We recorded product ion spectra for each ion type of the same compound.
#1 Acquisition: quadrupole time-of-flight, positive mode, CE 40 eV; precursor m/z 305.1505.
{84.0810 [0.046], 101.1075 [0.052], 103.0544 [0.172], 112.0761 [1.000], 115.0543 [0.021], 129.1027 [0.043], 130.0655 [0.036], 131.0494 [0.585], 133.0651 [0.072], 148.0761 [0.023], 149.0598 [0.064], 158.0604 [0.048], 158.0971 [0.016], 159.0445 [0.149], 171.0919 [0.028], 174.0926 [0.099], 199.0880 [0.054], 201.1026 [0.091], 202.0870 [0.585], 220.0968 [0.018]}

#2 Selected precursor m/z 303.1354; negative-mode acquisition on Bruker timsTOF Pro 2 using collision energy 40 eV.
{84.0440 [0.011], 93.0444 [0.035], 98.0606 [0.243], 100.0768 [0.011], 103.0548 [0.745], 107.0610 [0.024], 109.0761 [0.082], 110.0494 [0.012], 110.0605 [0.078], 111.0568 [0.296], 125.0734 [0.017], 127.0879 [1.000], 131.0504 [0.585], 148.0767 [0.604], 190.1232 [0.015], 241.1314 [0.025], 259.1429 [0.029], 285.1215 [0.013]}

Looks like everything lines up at 304.1432 from 305.1505 as [M+H]+, 304.1427 from 303.1354 as [M-H]- neutral.
formula: C16H20N2O4
fragments: from the [M-H]- precursor, 148.0767 C9H10NO-; 131.0504 C9H7O-; 127.0879 C6H11N2O-; 111.0568 C5H7N2O-; 103.0548 C8H7-
smiles: CC1(C)C(=O)NCCN1C(=O)CCc1ccccc1C(=O)O
